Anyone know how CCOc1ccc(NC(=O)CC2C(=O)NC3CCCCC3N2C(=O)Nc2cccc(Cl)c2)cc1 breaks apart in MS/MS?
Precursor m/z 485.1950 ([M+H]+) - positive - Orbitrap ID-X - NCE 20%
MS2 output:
348.1110 24 C17H19ClN3O3+
332.1969 649 C18H26N3O3+
195.1128 999 C10H15N2O2+
153.1023 202 C8H13N2O+
133.1012 25
